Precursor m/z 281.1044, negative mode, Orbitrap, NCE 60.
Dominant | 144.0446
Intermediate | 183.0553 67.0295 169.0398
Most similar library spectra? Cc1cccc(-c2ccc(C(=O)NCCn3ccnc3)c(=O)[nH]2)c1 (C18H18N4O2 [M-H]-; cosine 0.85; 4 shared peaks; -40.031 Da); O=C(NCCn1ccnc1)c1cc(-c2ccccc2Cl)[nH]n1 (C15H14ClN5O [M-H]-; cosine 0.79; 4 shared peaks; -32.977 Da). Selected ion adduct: [M-H]-. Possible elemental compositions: C15H14N4O2 (0.0 ppm), C7H15F5N4O2 (+0.6 ppm), C10H15ClN8 (+3.0 ppm), C14H18O6 (+4.7 ppm); 14 CHNOPSFCl formulas within 5 ppm. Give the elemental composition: C15H14N4O2. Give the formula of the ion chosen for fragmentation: C15H13N4O2-. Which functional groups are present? amide; benzene ring; pyridine; imidazole. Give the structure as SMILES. O=C(NCCn1ccnc1)c1c[nH]c(=O)c2ccccc12. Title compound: EiM08-40244.
